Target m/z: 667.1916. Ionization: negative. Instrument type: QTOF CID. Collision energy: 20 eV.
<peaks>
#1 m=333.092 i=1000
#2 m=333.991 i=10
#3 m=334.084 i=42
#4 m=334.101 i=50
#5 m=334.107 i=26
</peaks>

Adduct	[2M-H]-
Formula	C16H18N2O4S
